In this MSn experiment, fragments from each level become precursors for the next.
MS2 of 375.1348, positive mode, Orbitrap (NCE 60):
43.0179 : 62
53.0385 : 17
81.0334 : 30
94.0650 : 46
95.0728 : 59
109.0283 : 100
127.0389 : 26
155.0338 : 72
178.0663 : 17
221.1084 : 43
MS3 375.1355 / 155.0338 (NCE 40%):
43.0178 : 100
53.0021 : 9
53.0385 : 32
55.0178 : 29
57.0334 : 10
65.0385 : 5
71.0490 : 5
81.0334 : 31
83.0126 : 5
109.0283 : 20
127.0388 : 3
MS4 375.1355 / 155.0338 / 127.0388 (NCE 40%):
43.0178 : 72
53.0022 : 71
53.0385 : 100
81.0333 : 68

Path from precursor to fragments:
C19H20FN2O5+, minus C12H13FN2O gives C7H7O4+, minus CO gives C6H7O3+
adduct: [M+H]+
formula: C19H19FN2O5
smiles: c1(CN2CCC(c3noc4cc(F)ccc34)CC2)oc(CO)cc(=O)c1O
